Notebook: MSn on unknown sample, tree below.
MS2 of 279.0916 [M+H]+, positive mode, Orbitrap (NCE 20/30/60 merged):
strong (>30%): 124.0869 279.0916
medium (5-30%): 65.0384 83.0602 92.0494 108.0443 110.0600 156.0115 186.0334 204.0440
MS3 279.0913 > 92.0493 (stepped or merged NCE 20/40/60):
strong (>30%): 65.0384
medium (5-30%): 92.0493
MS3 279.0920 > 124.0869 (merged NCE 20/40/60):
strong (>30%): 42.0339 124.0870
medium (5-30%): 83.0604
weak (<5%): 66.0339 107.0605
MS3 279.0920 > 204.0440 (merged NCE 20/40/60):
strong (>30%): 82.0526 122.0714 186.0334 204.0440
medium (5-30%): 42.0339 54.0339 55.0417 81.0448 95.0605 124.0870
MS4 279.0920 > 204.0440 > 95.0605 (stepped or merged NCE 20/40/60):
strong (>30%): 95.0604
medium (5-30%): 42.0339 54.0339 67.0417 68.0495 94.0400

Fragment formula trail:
C12H15N4O2S+ -(C6H9N3O2S)-> C6H6N+
C12H15N4O2S+ -(C6H5NO2S)-> C6H10N3+
FORMULA: C12H14N4O2S
SMILES: Cc1cc(NS(=O)(=O)c2ccc(N)cc2)nc(C)n1
NAME: Sulfisomidine
